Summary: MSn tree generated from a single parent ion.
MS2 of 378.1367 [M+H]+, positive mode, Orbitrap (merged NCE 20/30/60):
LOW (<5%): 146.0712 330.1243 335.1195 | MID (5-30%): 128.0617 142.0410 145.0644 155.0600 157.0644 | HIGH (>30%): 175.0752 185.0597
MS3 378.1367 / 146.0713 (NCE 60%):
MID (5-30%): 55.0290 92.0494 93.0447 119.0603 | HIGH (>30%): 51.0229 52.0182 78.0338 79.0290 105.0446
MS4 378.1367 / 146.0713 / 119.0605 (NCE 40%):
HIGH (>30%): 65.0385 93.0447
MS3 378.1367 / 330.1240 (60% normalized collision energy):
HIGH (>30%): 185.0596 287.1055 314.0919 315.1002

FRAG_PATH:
C20H17FN5O2+, minus FHN2 gives C20H16N3O2+
FORMULA	C20H16FN5O2
SMILES	COc1ccc(C(=O)Nc2ccc(F)c(-n3nnnc3C)c2)c2ccccc12
